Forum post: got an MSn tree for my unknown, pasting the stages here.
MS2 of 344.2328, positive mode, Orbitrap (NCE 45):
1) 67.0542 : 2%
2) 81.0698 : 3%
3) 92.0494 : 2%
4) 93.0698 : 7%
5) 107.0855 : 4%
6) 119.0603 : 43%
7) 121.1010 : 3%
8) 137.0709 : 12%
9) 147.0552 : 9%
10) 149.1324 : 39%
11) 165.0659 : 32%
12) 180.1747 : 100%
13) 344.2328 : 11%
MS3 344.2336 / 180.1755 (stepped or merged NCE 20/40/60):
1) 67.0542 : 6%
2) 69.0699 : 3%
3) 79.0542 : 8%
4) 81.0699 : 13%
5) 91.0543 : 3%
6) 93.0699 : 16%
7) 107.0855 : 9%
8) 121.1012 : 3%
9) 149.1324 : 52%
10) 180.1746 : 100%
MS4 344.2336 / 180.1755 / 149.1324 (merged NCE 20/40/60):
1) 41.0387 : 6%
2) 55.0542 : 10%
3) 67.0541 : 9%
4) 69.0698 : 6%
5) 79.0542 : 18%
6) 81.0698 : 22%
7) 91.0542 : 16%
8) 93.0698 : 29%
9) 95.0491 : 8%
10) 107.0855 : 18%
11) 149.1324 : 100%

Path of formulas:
C20H30N3O2+, minus C8H8N2O2 gives C12H22N+, minus CH5N gives C11H17+
ADDUCT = [M+H]+
FORMULA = C20H29N3O2
SMILES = CN(CC12CC3CC(CC(C3)C1)C2)C(=O)c1cn[nH]c1C1CCOC1
